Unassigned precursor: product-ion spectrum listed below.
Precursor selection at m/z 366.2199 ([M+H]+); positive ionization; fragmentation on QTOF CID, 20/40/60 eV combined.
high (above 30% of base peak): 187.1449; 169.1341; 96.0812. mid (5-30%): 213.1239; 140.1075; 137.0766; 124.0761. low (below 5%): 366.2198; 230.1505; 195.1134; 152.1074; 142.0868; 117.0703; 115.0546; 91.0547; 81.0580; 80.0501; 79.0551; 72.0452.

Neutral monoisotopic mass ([M+H]+): 366.2199 - 1.0073 = 365.2126 Da
36 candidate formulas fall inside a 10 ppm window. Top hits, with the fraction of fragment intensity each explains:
C12H28FN9OS +1.3 ppm, 97%
C19H28FN3O3 +3.2 ppm, 100%
C13H29FN7O2P +6.0 ppm, 97%
C14H26F3N7O -6.8 ppm, 97%
C12H25F2N9O2 +7.4 ppm, 97%
Explained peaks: C19H28FN3O3 ties C14H26F3N7O. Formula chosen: C19H28FN3O3 (+3.2 ppm, RDBE 7).
With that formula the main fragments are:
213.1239 C10H17N2O3+, loss of C9H12FN
187.1449 C9H19N2O2+, loss of C10H10FNO
169.1341 C9H17N2O+, loss of C10H12FNO2
137.0766 C9H10F+, loss of C10H19N3O3
96.0812 C6H10N+, loss of C13H19FN2O3
Product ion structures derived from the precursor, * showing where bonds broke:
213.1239 *C(=O)N1CCCC(O)(CC(=O)N(C)C)C1
187.1449 *N1CCCC(O)(CC(=O)N(C)C)C1
169.1341 *N1CCCC(*)(CC(=O)N(C)C)C1
137.0766 *C(C)c1ccc(C)c(F)c1
Compound: Cc1ccc(C(C)NC(=O)N2CCCC(O)(CC(=O)N(C)C)C2)cc1F; Formula: C19H28FN3O3
